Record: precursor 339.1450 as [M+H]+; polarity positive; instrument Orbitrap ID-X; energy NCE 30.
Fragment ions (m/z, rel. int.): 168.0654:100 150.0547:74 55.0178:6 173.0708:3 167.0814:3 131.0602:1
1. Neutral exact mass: 338.1379
2. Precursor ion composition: C18H19N4O3+
3. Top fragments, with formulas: 173.0708 C10H9N2O+; 150.0547 C8H8NO2+; 55.0178 C3H3O+
4. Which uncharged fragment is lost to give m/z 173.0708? C8H10N2O2
5. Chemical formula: C18H18N4O3
6. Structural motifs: amide; benzene ring; pyridine
7. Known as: EiM08-38895
8. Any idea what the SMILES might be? [nH]1c(C)cc(C)c(C(=O)NCCc2nc(-c3ccccc3)no2)c1=O
